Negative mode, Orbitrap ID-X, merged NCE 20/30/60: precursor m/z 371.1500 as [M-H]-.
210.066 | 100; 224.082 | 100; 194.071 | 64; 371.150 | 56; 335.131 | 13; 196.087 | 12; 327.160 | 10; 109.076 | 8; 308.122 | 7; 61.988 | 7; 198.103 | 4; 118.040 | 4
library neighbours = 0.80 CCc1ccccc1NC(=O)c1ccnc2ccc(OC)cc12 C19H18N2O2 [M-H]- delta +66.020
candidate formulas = C15H30Cl2N2O4 (-2.7 ppm), C15H25N4O5P (+2.7 ppm), C13H27F2N4O2PS (+3.3 ppm), C16H24F4O5 (+3.5 ppm), C22H20N4O2 (-3.6 ppm); 43 CHNOPSFCl formulas within 5 ppm
formula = C22H20N4O2
smiles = Cc1cccc(NC(=O)Cn2c(=O)n(-c3ccccc3)c3ncccc32)c1C
